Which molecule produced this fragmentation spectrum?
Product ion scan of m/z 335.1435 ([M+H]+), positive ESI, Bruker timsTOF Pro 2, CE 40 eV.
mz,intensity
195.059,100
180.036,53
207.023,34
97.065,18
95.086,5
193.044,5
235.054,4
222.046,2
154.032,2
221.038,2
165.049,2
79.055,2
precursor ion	C17H23N2O3S+
formula	C17H22N2O3S
groups	amide, methoxy, benzene ring, thiazole
smiles	COc1cc2nc(C)sc2cc1NC(=O)CCC1CCCOC1
name	N-(5-methoxy-2-methyl-1,3-benzothiazol-6-yl)-3-(oxan-3-yl)propanamide
